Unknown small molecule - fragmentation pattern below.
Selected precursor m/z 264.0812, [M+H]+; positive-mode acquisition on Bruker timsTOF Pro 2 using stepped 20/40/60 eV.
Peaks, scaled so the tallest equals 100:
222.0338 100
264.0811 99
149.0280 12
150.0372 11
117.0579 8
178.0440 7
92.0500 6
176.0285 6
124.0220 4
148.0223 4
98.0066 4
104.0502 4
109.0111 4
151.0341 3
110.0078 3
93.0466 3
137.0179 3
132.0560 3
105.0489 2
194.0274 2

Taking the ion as [M+H]+, the neutral mass is 264.0812 - 1.0073 = 263.0739 Da.
Got 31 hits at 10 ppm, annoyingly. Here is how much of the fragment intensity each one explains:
C9H12ClF2N5 -3.8 ppm, 85%
C12H13N3O2S +4.1 ppm, 94%
C7H14ClN7S +7.3 ppm, 80%
C9H11F2N3O4 +8.2 ppm, 88%
C5H16ClFN5O2P +9.5 ppm, 83%
The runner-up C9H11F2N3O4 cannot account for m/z 110.0078, which C12H13N3O2S explains as C5H4NS+.
The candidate C12H13N3O2S wins on explained fragment intensity; error +4.1 ppm, RDBE 8.
Product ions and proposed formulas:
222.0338 C9H8N3O2S+, loss of propene (C3H6)
178.0440 C8H8N3S+, loss of C4H6O2
176.0285 C8H6N3S+, loss of C4H8O2
117.0579 C8H7N+, loss of C4H7N2O2S
92.0500 C6H6N+, loss of C6H8N2O2S
Bond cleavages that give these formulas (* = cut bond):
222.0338 *n1nccc1C=Cc1ncc(C(=O)O)s1
178.0440 *c1cnc(C=Cc2ccnn2*)s1
176.0285 *c1cnc(C=Cc2ccnn2*)s1
The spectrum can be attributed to 2-[2-(1-propyl-1H-pyrazol-5-yl)ethenyl]-1,3-thiazole-5-carboxylic acid, C12H13N3O2S, CCCn1nccc1C=Cc1ncc(C(=O)O)s1.
